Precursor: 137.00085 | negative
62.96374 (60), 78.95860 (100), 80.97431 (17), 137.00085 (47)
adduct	[M-H]-
neutral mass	138.0082
candidate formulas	C3H7O4P (-0.5 ppm), C4H7ClO3 (-1.8 ppm)
formula	C3H7O4P
fragments	80.97431 H2O3P-; 78.95860 O3P-; 62.96374 O2P-
class	Organic phosphonic acids
smiles	CC1OC1P(=O)(O)O
name	Fosfomycin
instrument	Orbitrap ID-X
collision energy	merged NCE 20/30/60
